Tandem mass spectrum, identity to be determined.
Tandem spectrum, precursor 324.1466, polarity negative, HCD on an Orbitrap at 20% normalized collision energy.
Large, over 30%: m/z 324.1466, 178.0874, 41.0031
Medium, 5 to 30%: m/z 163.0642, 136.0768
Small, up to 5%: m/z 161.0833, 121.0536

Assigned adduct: [M-H]-. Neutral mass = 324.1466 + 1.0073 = 325.1539 Da.
15 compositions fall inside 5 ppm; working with C17H19N5O2 (0.0 ppm; RDBE 11).
Fragments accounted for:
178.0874 C10H12NO2-, loss of C7H6N4
163.0642 C9H9NO2-, loss of C8H9N4
161.0833 C8H9N4-, loss of C9H9NO2
136.0768 C8H10NO-, loss of C9H8N4O
121.0536 C7H7NO-, loss of C10H11N4O
41.0031 C2HO-, loss of C15H17N5O
The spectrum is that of 3-({IMIDAZO[1,2-A]PYRAZIN-3-YL}AMINO)-N-(4-METHOXY-2-METHYLPHENYL)PROPANAMIDE, C17H19N5O2, SMILES COc1ccc(NC(=O)CCNc2cnc3cnccn23)c(C)c1.
